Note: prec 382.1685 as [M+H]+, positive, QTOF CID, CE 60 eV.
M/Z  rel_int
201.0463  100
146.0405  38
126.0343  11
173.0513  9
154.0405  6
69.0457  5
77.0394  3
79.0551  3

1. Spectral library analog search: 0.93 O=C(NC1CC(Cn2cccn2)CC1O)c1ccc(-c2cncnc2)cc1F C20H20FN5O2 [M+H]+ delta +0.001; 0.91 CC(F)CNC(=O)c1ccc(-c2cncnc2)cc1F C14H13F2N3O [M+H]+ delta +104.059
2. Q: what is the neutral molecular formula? C20H20FN5O2
3. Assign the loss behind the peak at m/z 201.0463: C9H15N3O
4. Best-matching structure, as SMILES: O=C(NC1CC(Cn2ccnc2)CC1O)c1ccc(-c2cncnc2)cc1F
5. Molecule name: rac-2-fluoro-N-[(1R,2R)-2-hydroxy-4-[(1H-imidazol-1-yl)methyl]cyclopentyl]-4-(pyrimidin-5-yl)benzamide
